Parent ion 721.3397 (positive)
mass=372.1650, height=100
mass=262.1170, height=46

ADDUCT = [2M+Na]+
FORMULA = C16H23N5O4
SMILES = CN1CCN(C(=O)CN2CCOCC2=O)CC1c1nc(C2CC2)no1
INSTRUMENT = Bruker timsTOF Pro 2
COLLISION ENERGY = stepped 20/40/60 eV
CCS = 248.3
